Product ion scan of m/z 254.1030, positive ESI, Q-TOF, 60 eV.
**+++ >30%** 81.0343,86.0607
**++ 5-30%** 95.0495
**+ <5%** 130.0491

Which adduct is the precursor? [M+H]+
Monoisotopic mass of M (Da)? 253.0950
Formulas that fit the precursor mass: C13H19NS2 (-0.7 ppm), C13H11N5O (-2.5 ppm), C12H15NO5 (+2.8 ppm), C10H17F2NO2S (+3.6 ppm), C10H20FNOS2 (-5.2 ppm); 12 CHNOPSFCl formulas within 10 ppm
Candidate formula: C12H15NO5
Product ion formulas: 130.0491 C5H8NO3+, 95.0495 C6H7O+, 86.0607 C4H8NO+, 81.0343 C5H5O+
Output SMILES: O1CCN(C(=O)CCc2ccco2)CC1C(=O)O
